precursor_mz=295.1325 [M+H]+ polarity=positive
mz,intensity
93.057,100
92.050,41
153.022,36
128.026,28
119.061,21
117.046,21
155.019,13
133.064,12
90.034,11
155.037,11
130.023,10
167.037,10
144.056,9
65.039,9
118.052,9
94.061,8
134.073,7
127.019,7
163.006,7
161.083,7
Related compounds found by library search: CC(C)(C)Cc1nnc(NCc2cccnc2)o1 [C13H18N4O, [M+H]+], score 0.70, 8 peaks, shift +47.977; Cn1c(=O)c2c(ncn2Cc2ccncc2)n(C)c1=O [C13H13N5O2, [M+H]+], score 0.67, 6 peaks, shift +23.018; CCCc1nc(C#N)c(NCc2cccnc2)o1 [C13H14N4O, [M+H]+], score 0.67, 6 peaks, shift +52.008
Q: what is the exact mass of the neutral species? 294.1247
Which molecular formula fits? C14H19ClN4O
Formula, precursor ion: C14H20ClN4O+
Interpreted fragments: 153.022 C7H6ClN2+, 128.026 C6H7ClN+, 92.050 C6H6N+
Q: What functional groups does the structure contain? aniline nitrogen; benzene ring; aryl chloride
Tentative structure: CCc1nc(CNc2cccc(Cl)c2NC(C)C)no1
MS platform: Bruker timsTOF Pro 2
Which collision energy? 60 eV
Collision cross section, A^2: 164.7
